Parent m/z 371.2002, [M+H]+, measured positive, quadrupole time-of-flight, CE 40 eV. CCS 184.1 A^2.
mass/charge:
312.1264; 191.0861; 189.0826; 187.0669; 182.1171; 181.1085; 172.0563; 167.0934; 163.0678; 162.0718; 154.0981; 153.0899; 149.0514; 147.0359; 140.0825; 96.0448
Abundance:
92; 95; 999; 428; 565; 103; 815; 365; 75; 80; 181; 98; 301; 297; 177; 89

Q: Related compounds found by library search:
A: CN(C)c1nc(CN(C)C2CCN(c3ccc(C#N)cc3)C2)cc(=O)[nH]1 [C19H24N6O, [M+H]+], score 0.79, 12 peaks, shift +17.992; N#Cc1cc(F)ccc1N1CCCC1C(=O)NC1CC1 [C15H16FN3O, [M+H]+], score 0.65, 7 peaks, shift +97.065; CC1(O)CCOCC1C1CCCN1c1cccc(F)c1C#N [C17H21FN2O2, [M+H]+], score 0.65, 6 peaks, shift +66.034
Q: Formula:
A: C19H23FN6O
Q: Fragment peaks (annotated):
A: 189.0826 C11H10FN2+; 182.1171 C8H14N4O+; 172.0563 C11H7FN+
Q: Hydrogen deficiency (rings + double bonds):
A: 11
Q: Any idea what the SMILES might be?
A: CN(C)c1nc(CN(C)C2CCN(c3cccc(F)c3C#N)C2)cc(=O)[nH]1
